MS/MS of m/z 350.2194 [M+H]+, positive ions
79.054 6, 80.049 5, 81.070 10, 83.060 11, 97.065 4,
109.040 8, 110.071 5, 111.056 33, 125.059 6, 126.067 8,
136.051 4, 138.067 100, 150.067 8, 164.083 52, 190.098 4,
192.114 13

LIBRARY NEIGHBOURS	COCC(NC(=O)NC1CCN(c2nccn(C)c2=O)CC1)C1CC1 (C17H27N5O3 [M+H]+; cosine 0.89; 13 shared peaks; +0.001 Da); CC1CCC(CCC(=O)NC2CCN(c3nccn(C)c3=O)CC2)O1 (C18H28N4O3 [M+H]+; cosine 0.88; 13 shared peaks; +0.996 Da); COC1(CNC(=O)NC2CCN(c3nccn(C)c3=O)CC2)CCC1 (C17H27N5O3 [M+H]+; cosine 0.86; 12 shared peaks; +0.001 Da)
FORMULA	C17H27N5O3
PRECURSOR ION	C17H28N5O3+
SMILES	Cn1ccnc(N2CCC(NC(=O)NCCC3CCCO3)CC2)c1=O
INSTRUMENT	Bruker timsTOF Pro 2
COLLISION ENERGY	60 eV
CCS	185.2
